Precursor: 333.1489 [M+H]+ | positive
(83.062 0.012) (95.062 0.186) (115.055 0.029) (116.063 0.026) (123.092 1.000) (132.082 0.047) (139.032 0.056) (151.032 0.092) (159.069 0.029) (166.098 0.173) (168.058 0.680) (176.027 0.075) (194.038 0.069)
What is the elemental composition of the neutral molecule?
C17H21ClN4O
Write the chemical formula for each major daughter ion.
168.058 C9H11ClN+; 166.098 C8H12N3O+; 151.032 C9H8Cl+; 123.092 C7H11N2+; 95.062 C5H7N2+
SMILES:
Cc1cc(CC(C)NC(=O)N2CCc3c(Cl)cccc3C2)n[nH]1
Give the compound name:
5-chloro-N-[1-(5-methyl-1H-pyrazol-3-yl)propan-2-yl]-1,2,3,4-tetrahydroisoquinoline-2-carboxamide
Instrument:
Bruker timsTOF Pro 2
Collision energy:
40 eV
Collision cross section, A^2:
182.7
